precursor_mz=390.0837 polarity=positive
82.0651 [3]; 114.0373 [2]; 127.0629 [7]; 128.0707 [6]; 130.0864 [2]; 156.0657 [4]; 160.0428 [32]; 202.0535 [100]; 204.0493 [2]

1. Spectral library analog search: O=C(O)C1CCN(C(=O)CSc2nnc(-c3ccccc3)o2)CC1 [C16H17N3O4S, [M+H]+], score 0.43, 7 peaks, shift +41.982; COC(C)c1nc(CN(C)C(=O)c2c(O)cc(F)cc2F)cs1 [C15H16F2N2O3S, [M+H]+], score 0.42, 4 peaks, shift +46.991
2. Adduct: [M+H]+
3. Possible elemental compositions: C13H25Cl2N3O2S2 (-0.3 ppm), C14H14F3N5O3S (-1.3 ppm), C11H21ClFN5O3S2 (+1.5 ppm); 88 CHNOPSFCl formulas within 5 ppm
4. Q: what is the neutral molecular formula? C14H14F3N5O3S
5. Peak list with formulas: 156.0657 C7H10NO3+; 128.0707 C6H10NO2+
6. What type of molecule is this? Organoheterocyclic compounds / Triazolopyridazines
7. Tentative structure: O=C(O)C1CCN(C(=O)CSc2ccc3nnc(C(F)(F)F)n3n2)CC1
8. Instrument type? Orbitrap ID-X
9. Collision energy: NCE 30%
